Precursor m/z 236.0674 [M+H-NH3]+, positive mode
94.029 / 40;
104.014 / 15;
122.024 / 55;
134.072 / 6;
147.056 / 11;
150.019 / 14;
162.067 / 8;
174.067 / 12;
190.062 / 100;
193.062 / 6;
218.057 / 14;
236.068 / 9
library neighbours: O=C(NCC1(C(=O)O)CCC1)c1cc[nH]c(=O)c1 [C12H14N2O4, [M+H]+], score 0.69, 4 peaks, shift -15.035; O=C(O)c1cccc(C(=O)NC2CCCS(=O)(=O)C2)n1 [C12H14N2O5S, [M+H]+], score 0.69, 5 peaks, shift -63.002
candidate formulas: C7H13FN4O5 (-1.3 ppm), C10H18ClFN2S (+1.4 ppm), C10H12N4O4 (+3.2 ppm), C9H17ClN2O4 (-4.0 ppm), C12H19Cl2F (+7.5 ppm); 17 CHNOPSFCl formulas within 10 ppm
formula: C10H12N4O4
fragments: 218.057 C10H8N3O3+; 190.062 C9H8N3O2+; 174.067 C9H8N3O+; 150.019 C7H4NO3+; 147.056 C8H7N2O+; 122.024 C6H4NO2+; 104.014 C6H2NO+; 94.029 C5H4NO+
groups: carboxylic acid, amide, urea, pyridine
smiles: NC(=O)NCCNC(=O)c1cccc(C(=O)O)n1
instrument: Bruker timsTOF Pro 2
collision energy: 20/40/60 eV combined
